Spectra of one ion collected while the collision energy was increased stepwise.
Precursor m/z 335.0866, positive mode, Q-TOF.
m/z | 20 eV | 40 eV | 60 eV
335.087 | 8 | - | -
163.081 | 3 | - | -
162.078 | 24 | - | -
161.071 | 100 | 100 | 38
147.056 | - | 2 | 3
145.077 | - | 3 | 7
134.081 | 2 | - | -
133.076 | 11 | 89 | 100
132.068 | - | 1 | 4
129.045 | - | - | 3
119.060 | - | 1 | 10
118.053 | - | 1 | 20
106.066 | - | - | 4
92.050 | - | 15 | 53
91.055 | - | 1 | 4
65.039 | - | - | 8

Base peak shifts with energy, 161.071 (C9H9N2O+) first, then 133.076 (C8H9N2+) at the top of the ramp.
adduct: [M+H]+
formula: C16H15FN2O3S
smiles: Cc1cc(S(=O)(=O)N2CC(=O)N(C)c3ccccc32)ccc1F
